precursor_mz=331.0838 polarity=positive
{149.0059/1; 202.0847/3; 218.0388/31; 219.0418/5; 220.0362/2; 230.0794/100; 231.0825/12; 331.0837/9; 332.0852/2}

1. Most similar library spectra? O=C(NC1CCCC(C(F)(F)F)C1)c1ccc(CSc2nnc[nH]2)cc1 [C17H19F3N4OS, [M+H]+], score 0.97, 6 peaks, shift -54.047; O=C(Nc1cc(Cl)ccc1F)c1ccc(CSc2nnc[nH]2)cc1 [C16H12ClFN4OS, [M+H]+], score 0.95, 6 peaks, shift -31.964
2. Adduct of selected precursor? [M+H]+
3. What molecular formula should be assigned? C13H13F3N4OS
4. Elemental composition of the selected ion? C13H14F3N4OS+
5. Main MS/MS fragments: 230.0794 C11H11F3NO+; 218.0388 C10H8N3OS+
6. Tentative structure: C(N(C)C(=O)c1ccc(CSc2nnc[nH]2)cc1)C(F)(F)F
7. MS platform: Bruker timsTOF Pro 2
8. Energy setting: 20 eV
9. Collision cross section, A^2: 169.1
